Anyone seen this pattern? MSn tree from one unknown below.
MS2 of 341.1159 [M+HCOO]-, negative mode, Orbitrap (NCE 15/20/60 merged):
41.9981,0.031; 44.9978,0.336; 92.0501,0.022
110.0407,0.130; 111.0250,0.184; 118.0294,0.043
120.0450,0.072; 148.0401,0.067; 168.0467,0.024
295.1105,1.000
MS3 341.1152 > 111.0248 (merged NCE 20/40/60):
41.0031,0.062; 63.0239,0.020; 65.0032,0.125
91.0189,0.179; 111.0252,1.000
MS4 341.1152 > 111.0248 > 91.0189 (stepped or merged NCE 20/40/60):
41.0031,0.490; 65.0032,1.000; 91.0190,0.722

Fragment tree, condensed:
C15H18FN2O6- -(C9H14N2O5)-> C6H4FO- -(FH)-> C6H3O-
1. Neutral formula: C14H17FN2O4
2. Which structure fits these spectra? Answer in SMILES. NC(=O)C1(O)CCN(C(=O)COc2ccccc2F)CC1
3. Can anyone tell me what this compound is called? 1-[2-(2-fluorophenoxy)acetyl]-4-hydroxypiperidine-4-carboxamide
